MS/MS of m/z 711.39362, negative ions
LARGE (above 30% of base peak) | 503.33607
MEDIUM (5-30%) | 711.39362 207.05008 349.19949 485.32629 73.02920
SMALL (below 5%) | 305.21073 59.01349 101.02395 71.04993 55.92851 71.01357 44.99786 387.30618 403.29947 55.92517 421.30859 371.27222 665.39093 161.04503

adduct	[M+HCOO]-
formula	C36H58O11
precursor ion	C37H59O13-
diagnostic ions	59.01349 = acetate or sugar cross-ring ion
class	Prenol lipids / Triterpenoids
groups	ester, alcohol, glycoside
smiles	CC1(C)CCC2(C(=O)OC3OC(CO)C(O)C(O)C3O)CCC3(C)C(=CCC4C5(C)CC(O)C(O)C(C)(C)C5C(O)CC43C)C2C1O
instrument	Orbitrap ID-X
collision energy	NCE 20/30/60 merged
